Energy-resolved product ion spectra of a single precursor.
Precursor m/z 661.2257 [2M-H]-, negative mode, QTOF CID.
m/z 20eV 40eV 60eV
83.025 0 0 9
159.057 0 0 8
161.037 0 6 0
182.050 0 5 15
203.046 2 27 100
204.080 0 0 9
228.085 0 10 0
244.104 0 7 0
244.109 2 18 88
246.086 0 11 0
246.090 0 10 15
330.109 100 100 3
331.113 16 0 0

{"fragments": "330.109 C16H16N3O5-; 246.090 C12H12N3O3-; 244.109 C13H14N3O2-", "formula": "C16H17N3O5", "smiles": "N1(C(=O)c2cccc(-c3noc(C)n3)c2)CCOC(CC(=O)O)C1"}
